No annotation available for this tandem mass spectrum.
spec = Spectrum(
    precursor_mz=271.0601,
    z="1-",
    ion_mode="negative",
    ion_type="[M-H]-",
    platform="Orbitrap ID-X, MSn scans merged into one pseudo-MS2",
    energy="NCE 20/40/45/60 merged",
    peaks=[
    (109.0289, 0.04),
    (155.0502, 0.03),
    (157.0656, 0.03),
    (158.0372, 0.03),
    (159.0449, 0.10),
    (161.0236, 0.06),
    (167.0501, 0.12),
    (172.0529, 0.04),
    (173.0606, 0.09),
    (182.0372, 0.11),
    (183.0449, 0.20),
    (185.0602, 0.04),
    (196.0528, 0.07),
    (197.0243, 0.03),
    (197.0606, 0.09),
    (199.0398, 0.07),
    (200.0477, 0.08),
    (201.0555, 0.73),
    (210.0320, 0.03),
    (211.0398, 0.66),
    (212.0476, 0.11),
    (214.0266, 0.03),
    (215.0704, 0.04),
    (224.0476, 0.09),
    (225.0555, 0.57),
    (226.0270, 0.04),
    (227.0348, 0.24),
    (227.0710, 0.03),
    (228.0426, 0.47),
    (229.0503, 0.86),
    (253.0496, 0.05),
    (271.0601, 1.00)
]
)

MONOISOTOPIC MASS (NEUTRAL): 272.0685. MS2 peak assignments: 229.0503 C13H9O4-; 228.0426 C13H8O4-; 227.0348 C13H7O4-; 225.0555 C14H9O3-; 211.0398 C13H7O3-; 201.0555 C12H9O3-; 183.0449 C12H7O2-; 167.0501 C12H7O-. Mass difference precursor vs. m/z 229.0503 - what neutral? C2H2O. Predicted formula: C15H12O5. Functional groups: ketone, phenol, benzene ring. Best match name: Protosappanin A. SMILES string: c1(O)cc2c(cc1O)-c1ccc(O)cc1OCC(=O)C2.
